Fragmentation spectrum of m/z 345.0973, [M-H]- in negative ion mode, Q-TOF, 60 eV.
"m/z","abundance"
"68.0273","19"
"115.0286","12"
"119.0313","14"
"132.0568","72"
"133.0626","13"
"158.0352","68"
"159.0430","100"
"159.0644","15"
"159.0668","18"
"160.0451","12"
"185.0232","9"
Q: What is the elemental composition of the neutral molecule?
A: C17H13F3N4O
Q: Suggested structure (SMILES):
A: O=C(Cc1ccccc1C(F)(F)F)Nc1cccc(-n2cnnc2)c1
